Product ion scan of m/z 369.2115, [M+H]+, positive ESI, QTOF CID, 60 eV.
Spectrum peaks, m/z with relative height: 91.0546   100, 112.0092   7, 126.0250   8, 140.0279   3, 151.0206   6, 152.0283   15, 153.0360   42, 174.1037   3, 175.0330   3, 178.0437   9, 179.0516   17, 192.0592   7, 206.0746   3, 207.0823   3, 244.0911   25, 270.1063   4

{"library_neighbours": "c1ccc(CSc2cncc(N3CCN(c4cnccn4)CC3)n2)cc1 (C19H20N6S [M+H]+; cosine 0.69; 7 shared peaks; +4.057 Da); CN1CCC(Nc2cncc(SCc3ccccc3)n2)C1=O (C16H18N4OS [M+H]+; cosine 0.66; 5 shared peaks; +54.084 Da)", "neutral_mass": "368.2035", "candidate_formulas": "C21H28N4S (+2.1 ppm), C13H32N6O2S2 (+3.8 ppm), C17H34ClFN2OS (-6.0 ppm), C10H25F5N8O (-7.9 ppm), C11H23F3N10O (+9.2 ppm); 49 CHNOPSFCl formulas within 10 ppm", "formula": "C21H28N4S", "name": "1-[6-(benzylsulfanyl)pyrazin-2-yl]-4-(pyrrolidin-1-yl)azepane", "smiles": "c1ccc(CSc2cncc(N3CCCC(N4CCCC4)CC3)n2)cc1"}
